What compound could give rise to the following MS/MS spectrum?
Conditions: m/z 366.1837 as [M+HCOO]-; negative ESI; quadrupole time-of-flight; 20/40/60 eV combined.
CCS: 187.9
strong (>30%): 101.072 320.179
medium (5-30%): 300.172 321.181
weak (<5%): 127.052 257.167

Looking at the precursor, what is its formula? C18H25FN3O4-. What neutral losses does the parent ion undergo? CH2O2 (formic acid from the adduct) to 320.179. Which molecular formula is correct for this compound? C17H24FN3O2. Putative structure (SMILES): CCNC(=O)CNC(=O)NC(c1ccccc1F)C1CCCC1.
